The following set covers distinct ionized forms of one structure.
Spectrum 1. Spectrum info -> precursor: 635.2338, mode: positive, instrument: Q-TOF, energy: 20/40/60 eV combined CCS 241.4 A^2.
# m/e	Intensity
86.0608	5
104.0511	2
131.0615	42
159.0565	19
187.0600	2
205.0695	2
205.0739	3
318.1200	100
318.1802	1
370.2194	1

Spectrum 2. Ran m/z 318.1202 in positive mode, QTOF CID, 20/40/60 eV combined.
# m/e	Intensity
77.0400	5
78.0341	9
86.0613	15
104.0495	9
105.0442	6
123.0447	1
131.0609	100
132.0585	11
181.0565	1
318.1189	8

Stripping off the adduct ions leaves 317.1133 from 635.2338 as [2M+H]+, 317.1129 from 318.1202 as [M+H]+.
Based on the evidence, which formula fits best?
C14H15N5O4
Fragment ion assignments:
from the [2M+H]+ precursor, 318.1200 C14H16N5O4+; 86.0608 C4H8NO+
Output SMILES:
O=C(O)C1COCCN1C(=O)Cc1ccc(-n2cnnn2)cc1
